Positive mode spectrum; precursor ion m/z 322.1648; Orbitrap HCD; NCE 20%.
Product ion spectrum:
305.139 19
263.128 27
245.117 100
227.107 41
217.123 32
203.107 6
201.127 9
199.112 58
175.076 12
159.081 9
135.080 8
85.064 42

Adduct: [M+NH4]+
Neutral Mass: 304.1311
Candidate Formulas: C17H20O5 (-0.3 ppm), C9H22ClFN4O4 (-1.3 ppm), C11H21N4O4P (+3.1 ppm); 20 CHNOPSFCl formulas within 5 ppm
Formula: C17H20O5
Class: Organoheterocyclic compounds > Naphthofurans
Name: 1,10-Epoxydecompositin
Smiles: CC(=O)OC1c2c(C)coc2C(=O)C23OC2CCC(C)C13C
Main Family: Asteraceae
